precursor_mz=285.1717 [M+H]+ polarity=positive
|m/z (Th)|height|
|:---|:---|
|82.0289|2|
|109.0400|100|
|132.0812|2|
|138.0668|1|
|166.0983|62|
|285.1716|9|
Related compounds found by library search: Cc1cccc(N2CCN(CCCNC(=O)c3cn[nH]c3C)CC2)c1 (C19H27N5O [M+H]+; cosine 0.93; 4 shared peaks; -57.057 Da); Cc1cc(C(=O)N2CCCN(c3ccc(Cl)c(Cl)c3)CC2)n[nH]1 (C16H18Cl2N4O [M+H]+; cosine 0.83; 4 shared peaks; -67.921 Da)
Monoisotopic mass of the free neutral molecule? 284.1637
Formula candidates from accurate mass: C16H20N4O (+2.5 ppm), C14H25N2O2P (-3.3 ppm), C16H28S2 (+4.2 ppm); 16 CHNOPSFCl formulas within 10 ppm
What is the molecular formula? C16H20N4O
Exercise: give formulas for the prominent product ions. 166.0983 C8H12N3O+; 109.0400 C5H5N2O+
Best-matching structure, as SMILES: Cn1cc(C(=O)NCCCN2CCc3ccccc32)cn1
Instrument: Bruker timsTOF Pro 2
Energy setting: 20/40/60 eV combined
CCS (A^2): 167.5
